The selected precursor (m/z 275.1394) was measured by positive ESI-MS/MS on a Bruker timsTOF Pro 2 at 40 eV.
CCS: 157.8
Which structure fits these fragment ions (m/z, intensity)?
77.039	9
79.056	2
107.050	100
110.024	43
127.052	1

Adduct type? [M+H]+. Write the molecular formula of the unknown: C15H18N2O3. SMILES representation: Cc1ocnc1C(=O)NC(C)CCc1ccc(O)cc1. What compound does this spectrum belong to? N-[4-(4-hydroxyphenyl)butan-2-yl]-5-methyl-1,3-oxazole-4-carboxamide.
